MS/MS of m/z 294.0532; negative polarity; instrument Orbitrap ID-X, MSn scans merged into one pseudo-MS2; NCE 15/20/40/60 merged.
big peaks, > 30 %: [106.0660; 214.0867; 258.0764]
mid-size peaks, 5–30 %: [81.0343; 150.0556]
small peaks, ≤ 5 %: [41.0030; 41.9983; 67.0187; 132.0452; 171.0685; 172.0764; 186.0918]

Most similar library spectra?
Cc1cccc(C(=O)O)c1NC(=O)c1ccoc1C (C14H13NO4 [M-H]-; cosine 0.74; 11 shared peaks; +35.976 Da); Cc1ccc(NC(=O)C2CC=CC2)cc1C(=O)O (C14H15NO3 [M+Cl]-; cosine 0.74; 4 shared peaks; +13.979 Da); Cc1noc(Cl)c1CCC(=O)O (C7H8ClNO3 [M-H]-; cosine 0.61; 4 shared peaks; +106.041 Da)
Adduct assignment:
[M+Cl]-
Determine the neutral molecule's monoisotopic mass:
259.0845
Which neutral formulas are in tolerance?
C9H13F4NO3 (+2.5 ppm), C14H13NO4 (-2.5 ppm), C15H14FNS (+2.7 ppm), C5H12F3N7S (+4.2 ppm); 9 CHNOPSFCl formulas within 5 ppm
Predicted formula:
C14H13NO4
Degree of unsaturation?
9
Which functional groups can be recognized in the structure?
carboxylic acid, amide, benzene ring, furan
What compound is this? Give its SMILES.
Cc1cc(NC(=O)c2ccoc2C)ccc1C(=O)O
